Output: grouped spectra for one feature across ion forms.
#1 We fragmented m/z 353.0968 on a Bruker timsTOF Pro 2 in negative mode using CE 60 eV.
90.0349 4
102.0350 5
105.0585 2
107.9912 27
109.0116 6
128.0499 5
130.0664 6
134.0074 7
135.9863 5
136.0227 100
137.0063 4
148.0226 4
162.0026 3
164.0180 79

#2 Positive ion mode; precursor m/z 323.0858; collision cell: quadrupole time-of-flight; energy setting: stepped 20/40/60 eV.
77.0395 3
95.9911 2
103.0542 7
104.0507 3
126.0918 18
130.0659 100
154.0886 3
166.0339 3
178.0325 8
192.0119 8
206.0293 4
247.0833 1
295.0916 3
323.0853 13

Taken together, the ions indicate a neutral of 354.1041 from 353.0968 as [M-H]-; 354.1047 from 323.0858 as [M+H-CH3OH]+.
formula	C19H18N2O3S
fragments	from the [M+H-CH3OH]+ precursor, 295.0916 C17H15N2OS+; 206.0293 C10H8NO2S+; 192.0119 C9H6NO2S+; 178.0325 C9H8NOS+; 130.0659 C9H8N+
name	methyl 2-[2-(1H-indol-3-yl)acetamido]-4H,5H,6H-cyclopenta[b]thiophene-3-carboxylate
smiles	COC(=O)c1c(NC(=O)Cc2c[nH]c3ccccc23)sc2c1CCC2
